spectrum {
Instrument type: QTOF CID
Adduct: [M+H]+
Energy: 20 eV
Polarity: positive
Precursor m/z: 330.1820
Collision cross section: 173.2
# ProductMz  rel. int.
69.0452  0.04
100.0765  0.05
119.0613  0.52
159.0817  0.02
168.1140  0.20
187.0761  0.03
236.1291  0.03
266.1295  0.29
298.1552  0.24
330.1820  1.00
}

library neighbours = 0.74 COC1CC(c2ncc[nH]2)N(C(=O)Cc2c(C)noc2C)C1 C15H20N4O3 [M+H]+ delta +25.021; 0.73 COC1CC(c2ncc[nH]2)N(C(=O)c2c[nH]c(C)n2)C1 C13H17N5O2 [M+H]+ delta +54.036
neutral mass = 329.1739
formula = C18H23N3O3
fragments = 298.1552 C17H20N3O2+; 266.1295 C16H16N3O+; 119.0613 C7H7N2+
neutral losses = CH4O (methanol) to 298.1552
smiles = COCc1cccc(CC(=O)N2CC(OC)CC2c2ncc[nH]2)c1
